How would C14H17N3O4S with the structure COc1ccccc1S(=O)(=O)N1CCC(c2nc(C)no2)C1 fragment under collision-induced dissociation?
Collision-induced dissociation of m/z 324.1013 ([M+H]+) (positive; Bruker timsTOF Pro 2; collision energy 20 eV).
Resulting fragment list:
```
77.0390:4%
79.0545:4%
123.0446:6%
152.0824:12%
171.0116:100%
216.0447:30%
324.1018:89%
```
